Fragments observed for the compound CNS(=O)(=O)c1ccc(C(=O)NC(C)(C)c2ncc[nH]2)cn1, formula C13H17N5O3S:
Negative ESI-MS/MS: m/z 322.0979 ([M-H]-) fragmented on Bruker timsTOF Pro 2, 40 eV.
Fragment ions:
93.998,162
94.028,163
107.061,999
107.066,562
108.058,128
150.067,147
171.022,459
171.025,180
CCS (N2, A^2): 177.9
